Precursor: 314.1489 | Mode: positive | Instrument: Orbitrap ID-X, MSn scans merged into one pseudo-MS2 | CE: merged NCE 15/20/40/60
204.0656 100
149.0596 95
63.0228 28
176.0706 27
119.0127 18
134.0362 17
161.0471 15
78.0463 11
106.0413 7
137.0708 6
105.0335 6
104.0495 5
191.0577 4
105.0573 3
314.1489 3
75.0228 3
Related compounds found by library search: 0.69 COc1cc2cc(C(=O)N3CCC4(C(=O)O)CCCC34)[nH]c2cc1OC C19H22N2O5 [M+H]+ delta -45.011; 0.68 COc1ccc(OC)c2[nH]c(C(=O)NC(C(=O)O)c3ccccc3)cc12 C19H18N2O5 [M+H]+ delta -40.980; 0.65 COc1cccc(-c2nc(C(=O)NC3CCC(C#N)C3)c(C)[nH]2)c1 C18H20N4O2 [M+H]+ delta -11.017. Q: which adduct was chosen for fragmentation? [M+H]+. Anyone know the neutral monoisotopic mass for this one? 313.1426. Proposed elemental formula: C17H19N3O3. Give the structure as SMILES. COc1cc2cc(C(=O)NCCn3cccc3)[nH]c2cc1OC. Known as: 5,6-dimethoxy-N-[2-(1H-pyrrol-1-yl)ethyl]-1H-indole-2-carboxamide.
